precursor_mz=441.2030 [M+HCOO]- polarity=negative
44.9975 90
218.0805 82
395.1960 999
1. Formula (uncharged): C23H28N2O4
2. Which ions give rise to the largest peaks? 395.1960 C23H27N2O4-, 44.9975 CHO2-
3. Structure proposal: O=C(NC(Cc1ccccc1)C(=O)NCC(=O)OC)c1ccc(C(C)(C)C)cc1
4. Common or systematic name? methyl N-((4-tert-butylphenyl)carbonyl)phenylalanylglycinate
5. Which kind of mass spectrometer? Orbitrap ID-X
6. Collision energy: NCE 15
